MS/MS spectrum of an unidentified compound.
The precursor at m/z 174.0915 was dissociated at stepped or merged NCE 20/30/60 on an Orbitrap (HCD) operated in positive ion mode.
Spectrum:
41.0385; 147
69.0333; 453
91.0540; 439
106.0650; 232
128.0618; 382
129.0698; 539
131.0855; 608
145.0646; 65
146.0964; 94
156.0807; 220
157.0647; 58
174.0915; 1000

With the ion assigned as [M+H-H2O]+, the free molecule has mass 174.0915 + 17.0033 = 191.0948.
The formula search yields C11H13NO2 as the only fit within 5 ppm (error +0.8 ppm; RDBE 6).
Annotated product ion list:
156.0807 C11H10N+, loss of water (H2O)
131.0855 C10H11+, loss of CHNO
129.0698 C10H9+, loss of CH3NO
128.0618 C10H8+, loss of CH4NO
106.0650 C7H8N+, loss of C4H4O
91.0540 C7H7+, loss of C4H5NO; benzyl/tropylium
69.0333 C4H5O+, loss of C7H7N
Cleavage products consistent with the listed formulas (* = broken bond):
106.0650 *NC(*)c1ccccc1
91.0540 *C(*)c1ccccc1
Everything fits O=C(O)C1CCNC1c1ccccc1, a C11H13NO2 molecule.
